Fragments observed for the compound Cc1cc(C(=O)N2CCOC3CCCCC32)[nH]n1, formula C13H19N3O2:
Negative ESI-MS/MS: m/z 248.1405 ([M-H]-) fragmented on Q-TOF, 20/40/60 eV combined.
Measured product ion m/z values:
81.046   39, 107.062   3
125.035   100, 150.067   5
248.141   98
